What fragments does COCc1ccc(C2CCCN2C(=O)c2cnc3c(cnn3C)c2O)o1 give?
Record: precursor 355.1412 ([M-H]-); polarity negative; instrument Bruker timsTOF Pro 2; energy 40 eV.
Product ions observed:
strong (>30%): 147.0443 148.0532 180.1030 217.0737 355.1434
medium (5-30%): 165.0791 175.0389 191.0575 324.1232 325.1308 327.1111
weak (<5%): 173.0462 174.0303 243.0888 265.1096 296.0917
